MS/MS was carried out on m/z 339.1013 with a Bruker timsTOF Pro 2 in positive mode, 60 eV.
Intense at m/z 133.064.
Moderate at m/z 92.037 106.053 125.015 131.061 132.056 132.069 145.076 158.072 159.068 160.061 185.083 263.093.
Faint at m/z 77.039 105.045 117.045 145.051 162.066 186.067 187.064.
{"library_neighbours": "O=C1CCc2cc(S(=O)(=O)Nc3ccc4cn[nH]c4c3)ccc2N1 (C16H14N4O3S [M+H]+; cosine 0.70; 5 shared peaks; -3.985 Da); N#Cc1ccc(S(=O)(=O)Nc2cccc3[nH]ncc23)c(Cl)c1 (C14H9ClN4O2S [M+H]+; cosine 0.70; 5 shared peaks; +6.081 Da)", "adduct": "[M+H]+", "candidate_formulas": "C18H15ClN4O (+1.7 ppm), C12H19FN2O6S (-2.3 ppm), C12H16F2N2O7 (+4.3 ppm), C14H21F2O3PS (+6.8 ppm); 94 CHNOPSFCl formulas within 10 ppm", "formula": "C18H15ClN4O", "fragments": "263.093 C15H11N4O+, 132.056 C7H6N3+, 125.015 C7H6Cl+", "diagnostic_ions": "125.015 = chlorobenzyl, 77.039 = phenyl", "smiles": "C#CCN(Cc1ccccc1Cl)C(=O)c1cnc2c(c1)ncn2C"}
